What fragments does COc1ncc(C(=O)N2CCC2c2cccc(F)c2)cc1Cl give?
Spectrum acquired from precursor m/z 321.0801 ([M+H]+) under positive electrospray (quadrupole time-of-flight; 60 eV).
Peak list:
S, over 30% at m/z 72.984 170.001 126.982 142.006 114.011 98.987 87.000.
M, 5 to 30% at m/z 78.034 109.045 111.995 114.994 64.018.
